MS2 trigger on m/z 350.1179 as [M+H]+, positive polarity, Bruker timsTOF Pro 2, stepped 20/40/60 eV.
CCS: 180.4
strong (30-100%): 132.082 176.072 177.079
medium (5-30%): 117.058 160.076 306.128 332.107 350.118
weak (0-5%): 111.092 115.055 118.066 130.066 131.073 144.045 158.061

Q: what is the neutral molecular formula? C16H19N3O4S. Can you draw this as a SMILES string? CC(C)n1cnc(S(=O)(=O)N2CCCc3cc(C(=O)O)ccc32)c1.
